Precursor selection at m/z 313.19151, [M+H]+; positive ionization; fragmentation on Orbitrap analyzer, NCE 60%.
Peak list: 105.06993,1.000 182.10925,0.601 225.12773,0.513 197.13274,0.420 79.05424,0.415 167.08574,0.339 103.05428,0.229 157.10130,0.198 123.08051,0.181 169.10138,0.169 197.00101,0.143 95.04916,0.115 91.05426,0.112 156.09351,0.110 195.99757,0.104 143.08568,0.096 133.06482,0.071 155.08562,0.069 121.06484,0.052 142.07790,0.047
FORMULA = C19H24N2O2
SMILES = Cc1cc(C)cc(Oc2ccc(CNC(=O)C(C)N)cc2C)c1
